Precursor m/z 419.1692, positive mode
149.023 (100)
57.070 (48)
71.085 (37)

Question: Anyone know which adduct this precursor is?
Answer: [M+Na]+
Question: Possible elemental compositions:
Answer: C21H24N4O4 (+0.6 ppm), C21H30ClFN2S (-0.6 ppm), C13H28N6O6S (+2.2 ppm), C13H28F4N4O3S (-4.7 ppm); 50 CHNOPSFCl formulas within 5 ppm
Question: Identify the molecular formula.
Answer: C21H24N4O4
Question: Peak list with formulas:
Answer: 149.023 C8H5O3+; 71.085 C5H11+; 57.070 C4H9+
Question: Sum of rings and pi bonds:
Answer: 12
Question: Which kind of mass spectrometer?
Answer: Orbitrap ID-X
Question: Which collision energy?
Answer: 60% (normalized)
